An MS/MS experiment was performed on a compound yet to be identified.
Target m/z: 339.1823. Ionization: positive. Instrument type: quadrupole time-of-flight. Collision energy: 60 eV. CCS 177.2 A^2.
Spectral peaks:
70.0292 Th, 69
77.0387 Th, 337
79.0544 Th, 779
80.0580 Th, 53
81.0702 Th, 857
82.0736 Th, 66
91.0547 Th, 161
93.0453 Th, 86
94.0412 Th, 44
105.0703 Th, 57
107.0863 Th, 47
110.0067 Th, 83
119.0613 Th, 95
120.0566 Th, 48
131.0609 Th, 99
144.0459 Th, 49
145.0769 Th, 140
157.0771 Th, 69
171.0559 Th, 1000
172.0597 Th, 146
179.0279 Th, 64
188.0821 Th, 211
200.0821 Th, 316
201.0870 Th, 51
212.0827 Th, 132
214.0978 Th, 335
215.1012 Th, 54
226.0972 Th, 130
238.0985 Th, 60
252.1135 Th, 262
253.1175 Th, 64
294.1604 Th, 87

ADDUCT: [M+H]+
NEUTRAL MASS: 338.1743
FRAGMENTS: 171.0559 C10H7N2O+; 81.0702 C6H9+; 79.0544 C6H7+
DIAGNOSTIC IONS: 77.0387 = phenyl
FORMULA: C19H22N4O2
GROUPS: amide, benzene ring, pyrrolidine, pyrimidine
SMILES: O=C(N)C1CC2CCCCC2N1c1nccc(Oc2ccccc2)n1
NAME: 1-(4-phenoxypyrimidin-2-yl)-octahydro-1H-indole-2-carboxamide
